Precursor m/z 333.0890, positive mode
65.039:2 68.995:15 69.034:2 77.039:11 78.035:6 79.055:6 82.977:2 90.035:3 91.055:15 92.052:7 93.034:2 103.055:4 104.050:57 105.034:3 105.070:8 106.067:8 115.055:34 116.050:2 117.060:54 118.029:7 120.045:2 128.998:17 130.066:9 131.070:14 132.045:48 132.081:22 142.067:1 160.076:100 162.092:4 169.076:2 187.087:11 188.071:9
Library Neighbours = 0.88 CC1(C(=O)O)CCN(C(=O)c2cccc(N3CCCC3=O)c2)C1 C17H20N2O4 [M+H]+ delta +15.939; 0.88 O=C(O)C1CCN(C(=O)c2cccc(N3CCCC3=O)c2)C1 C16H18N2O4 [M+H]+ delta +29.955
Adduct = [M+H]+
Neutral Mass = 332.0806
Formula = C14H15F3N2O2S
Fragments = 160.076 C10H10NO+; 115.055 C9H7+; 104.050 C7H6N+
Diagnostic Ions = 105.034 = benzoyl
Groups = amide, lactam, thioether, benzene ring, trifluoromethyl
Smiles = O=C(NCCSC(F)(F)F)c1cccc(N2CCCC2=O)c1
Instrument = Bruker timsTOF Pro 2
Collision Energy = 60 eV
